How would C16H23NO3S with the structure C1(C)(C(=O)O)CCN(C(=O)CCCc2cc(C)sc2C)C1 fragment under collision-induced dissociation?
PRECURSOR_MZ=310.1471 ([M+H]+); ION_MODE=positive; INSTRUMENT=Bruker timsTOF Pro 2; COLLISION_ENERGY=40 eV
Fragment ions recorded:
less abundant (5–30 %): 163.0583 [C10H11S+]
abundant (> 30 %): 84.0814 [C5H10N+], 112.0762 [C6H10NO+], 125.0429 [C7H9S+], 139.0583 [C8H11S+], 153.0742 [C9H13S+], 181.0694 [C10H13OS+], 198.1134 [C10H16NO3+]
